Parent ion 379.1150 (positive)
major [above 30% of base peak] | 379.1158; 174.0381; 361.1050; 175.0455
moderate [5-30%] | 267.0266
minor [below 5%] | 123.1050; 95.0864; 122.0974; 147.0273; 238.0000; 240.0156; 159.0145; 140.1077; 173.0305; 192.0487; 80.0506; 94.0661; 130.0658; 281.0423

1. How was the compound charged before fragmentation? [M+H]+
2. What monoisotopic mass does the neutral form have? 378.1072
3. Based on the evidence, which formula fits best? C18H22N2O3S2
4. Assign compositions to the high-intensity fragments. 361.1050 C18H21N2O2S2+, 175.0455 C10H9NS+, 174.0381 C10H8NS+
5. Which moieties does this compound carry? alcohol; sulfonamide; benzene ring; piperidine; thiazole
6. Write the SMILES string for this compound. Cc1csc(-c2cccc(S(=O)(=O)N3CC4CCCC(C3)C4O)c2)n1
7. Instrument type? Bruker timsTOF Pro 2
8. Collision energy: 20/40/60 eV combined
9. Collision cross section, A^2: 194.3
